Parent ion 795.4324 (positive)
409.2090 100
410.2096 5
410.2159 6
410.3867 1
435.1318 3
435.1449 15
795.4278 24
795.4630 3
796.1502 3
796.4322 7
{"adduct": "[2M+Na]+", "formula": "C22H30N2O4", "fragments": "409.2090 C22H30N2NaO4+", "instrument": "Bruker timsTOF Pro 2", "collision_energy": "20 eV", "ccs": "278.4"}
